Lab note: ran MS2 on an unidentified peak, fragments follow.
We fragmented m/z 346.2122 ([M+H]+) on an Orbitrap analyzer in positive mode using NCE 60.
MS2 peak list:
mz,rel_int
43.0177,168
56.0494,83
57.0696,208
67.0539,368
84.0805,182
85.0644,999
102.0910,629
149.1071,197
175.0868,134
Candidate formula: C19H27N3O3. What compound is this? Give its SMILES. CC(C)C(=O)N1CCCc2ccc(NC(=O)NCC3CCCO3)cc21.
